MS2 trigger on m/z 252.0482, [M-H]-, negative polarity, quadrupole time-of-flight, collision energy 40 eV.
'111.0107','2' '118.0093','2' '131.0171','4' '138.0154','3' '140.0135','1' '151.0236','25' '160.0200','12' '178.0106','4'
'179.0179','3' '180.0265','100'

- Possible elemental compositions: C12H9F2NO3 (+1.7 ppm), C9H14Cl2FN3 (+2.4 ppm), C6H10F2N5O2P (+5.8 ppm), C8H16NO4PS (+6.8 ppm), C10H9ClFN5 (+9.6 ppm); 20 CHNOPSFCl formulas within 10 ppm
- Suggest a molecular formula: C12H9F2NO3
- Tentative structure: CCOC(=O)c1cnc2c(F)cc(F)cc2c1O
